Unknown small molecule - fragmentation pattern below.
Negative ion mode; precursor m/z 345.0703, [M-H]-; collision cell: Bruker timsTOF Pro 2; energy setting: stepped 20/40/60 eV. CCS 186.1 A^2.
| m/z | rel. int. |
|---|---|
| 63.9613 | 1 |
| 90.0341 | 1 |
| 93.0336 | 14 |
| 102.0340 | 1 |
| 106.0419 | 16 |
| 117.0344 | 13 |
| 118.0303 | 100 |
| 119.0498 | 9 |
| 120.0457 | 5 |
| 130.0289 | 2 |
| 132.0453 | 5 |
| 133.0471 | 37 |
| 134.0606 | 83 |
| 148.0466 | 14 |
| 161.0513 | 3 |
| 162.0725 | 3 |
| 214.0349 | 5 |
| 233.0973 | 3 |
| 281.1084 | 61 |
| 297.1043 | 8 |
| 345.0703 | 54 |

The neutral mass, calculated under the [M-H]- assumption, is 345.0703 + 1.0073 = 346.0776 Da.
Mass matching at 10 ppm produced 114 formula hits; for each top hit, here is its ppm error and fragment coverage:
C10H12F2N8O2S +1.1 ppm, 100%
C12H18N4O4S2 +1.8 ppm, 100%
C17H15FN2O3S -3.4 ppm, 100%
Fragment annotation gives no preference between C17H15FN2O3S and C12H18N4O4S2; C17H15FN2O3S is the formula (-3.4 ppm, RDBE 11).
Assign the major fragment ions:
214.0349 C9H9FNO2S-, loss of C8H5NO
134.0606 C8H8NO-, loss of C9H6FNO2S
133.0471 C9H6F-, loss of C8H8N2O3S
132.0453 C8H6NO-, loss of C9H8FNO2S
120.0457 C7H6NO-, loss of C10H8FNO2S
118.0303 C7H4NO-, loss of C10H10FNO2S
117.0344 C8H5O-, loss of C9H9FN2O2S
We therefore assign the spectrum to C1Cc2ccc(F)cc2C1NS(=O)(=O)Cc1noc2ccccc12, a compound of formula C17H15FN2O3S.
